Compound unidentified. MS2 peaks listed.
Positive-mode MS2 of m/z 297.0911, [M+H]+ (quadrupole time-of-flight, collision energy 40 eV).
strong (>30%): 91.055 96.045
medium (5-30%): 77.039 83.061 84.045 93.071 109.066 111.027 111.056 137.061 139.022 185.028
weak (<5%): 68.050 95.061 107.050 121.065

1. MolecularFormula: C13H16N2O4S
2. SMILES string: COc1ccc(C)cc1S(=O)(=O)NCc1ocnc1C
